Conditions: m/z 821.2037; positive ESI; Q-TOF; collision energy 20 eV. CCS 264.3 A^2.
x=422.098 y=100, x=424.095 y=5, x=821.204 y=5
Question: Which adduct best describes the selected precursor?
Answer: [2M+Na]+
Question: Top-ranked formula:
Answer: C20H21N3O2S2
